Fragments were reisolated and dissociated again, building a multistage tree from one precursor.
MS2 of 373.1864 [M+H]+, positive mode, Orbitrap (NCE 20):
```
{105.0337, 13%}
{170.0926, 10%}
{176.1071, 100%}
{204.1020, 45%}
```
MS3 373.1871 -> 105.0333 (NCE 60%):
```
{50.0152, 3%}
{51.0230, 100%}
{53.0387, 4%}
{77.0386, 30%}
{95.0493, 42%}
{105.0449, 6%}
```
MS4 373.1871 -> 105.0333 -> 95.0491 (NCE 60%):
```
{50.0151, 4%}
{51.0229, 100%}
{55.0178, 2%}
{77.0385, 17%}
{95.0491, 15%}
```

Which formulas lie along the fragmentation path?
C19H25N4O4+ -(C12H20N4O3)-> C7H5O+
What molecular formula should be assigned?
C19H24N4O4
Molecular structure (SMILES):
CC(C)C(NC(=O)c1ccccc1)C(=O)NCc1cc(=O)n(C)c(=O)n1C
